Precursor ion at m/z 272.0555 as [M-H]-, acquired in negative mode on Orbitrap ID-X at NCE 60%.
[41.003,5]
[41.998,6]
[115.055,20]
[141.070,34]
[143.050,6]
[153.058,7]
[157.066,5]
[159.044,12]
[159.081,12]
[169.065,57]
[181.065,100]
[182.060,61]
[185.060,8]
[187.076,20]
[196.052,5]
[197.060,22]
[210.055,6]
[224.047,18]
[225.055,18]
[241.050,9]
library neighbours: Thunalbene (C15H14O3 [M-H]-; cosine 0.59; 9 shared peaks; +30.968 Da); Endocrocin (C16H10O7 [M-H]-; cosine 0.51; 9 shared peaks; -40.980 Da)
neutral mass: 273.0637
formula: C14H11NO5
name: Tolcapone
smiles: Cc1ccc(C(=O)c2cc(O)c(O)c([N+](=O)[O-])c2)cc1
